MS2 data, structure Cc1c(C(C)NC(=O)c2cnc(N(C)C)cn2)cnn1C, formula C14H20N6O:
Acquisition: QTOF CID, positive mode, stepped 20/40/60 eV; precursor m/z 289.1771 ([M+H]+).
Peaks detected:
peak_mz: [80.038, 95.061, 123.093, 150.067, 193.109, 289.178]
RelativeIntensity: [3, 8, 100, 16, 3, 4]
